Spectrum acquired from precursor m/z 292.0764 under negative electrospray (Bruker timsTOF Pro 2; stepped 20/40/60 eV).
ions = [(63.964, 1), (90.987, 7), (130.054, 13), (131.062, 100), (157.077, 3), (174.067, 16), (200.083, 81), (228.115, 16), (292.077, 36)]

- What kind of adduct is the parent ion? [M-H]-
- Molecular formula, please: C13H15N3O3S
- Assign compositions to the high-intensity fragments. 228.115 C13H14N3O-, 200.083 C11H10N3O-, 174.067 C9H8N3O-, 131.062 C8H7N2-, 130.054 C8H6N2-
- Write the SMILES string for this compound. Cc1ccc2[nH]nc(C(=O)N3CCS(=O)(=O)CC3)c2c1
